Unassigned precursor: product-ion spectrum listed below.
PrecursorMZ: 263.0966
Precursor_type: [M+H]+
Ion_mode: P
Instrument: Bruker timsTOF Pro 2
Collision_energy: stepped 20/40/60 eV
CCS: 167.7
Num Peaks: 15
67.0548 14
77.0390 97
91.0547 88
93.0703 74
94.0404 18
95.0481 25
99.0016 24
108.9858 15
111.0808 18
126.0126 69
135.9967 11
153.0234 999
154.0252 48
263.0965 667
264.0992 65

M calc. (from [M+H]+): 263.0966 - 1.0073 = 262.0893 Da
Formula: C12H14N4OS, +1.9 ppm, RDBE 8 (one of 23 candidates at 10 ppm).
Candidate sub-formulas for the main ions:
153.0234 C5H5N4S+, loss of C7H10O
93.0703 C7H9+, loss of C5H6N4OS
91.0547 C7H7+, loss of C5H8N4OS
77.0390 C6H5+, loss of C6H10N4OS
Substructures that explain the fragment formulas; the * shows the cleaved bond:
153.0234 *Sc1nc2ncncc2[nH]1
Verdict: c12ncncc1[nH]c(SCC1CC3CCC1O3)n2 (formula C12H14N4OS).
